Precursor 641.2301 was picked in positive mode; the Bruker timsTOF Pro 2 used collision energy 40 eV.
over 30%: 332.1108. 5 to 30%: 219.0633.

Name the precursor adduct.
[2M+Na]+
What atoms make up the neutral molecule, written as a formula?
C15H19NO6
Fragment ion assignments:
332.1108 C15H19NNaO6+
Propose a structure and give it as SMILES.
COc1ccccc1OCCC(=O)N1CCOCC1C(=O)O
